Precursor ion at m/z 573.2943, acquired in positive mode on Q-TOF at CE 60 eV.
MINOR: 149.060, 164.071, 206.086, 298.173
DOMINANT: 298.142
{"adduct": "[2M+Na]+", "formula": "C16H21NO3", "fragments": "298.142 C16H21NNaO3+", "smiles": "CCC(CC)N(C)C(=O)CC1OC(=O)c2ccccc21", "name": "N-methyl-2-(3-oxo-1,3-dihydro-2-benzofuran-1-yl)-N-(pentan-3-yl)acetamide"}
